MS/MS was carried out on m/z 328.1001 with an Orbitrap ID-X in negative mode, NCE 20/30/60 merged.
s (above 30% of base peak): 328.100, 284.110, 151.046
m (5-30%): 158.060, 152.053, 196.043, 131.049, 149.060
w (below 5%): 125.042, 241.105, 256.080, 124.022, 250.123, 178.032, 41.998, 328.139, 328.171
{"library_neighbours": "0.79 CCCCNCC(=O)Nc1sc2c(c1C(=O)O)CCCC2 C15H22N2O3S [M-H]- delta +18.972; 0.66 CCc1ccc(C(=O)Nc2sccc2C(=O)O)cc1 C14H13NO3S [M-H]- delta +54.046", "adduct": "[M-H]-", "formula": "C18H19NO3S", "fragments": "284.110 C17H18NOS-; 152.053 C8H10NS-; 151.046 C8H9NS-", "groups": "carboxylic acid, amide, benzene ring, thiophene", "smiles": "O=C(CCc1ccccc1)Nc1sc2c(c1C(=O)O)CCCC2"}
